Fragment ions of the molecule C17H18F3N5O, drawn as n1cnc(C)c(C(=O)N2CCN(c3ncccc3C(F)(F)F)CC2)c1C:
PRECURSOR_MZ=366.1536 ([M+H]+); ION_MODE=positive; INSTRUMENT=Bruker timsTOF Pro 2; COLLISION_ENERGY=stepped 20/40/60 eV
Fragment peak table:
366.1539	100
135.0560	82
189.0641	15
232.1064	15
108.0452	8
169.0582	8
80.0503	8
107.0612	5
230.0903	3
137.0715	3
322.1163	2
Collision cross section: 185.2
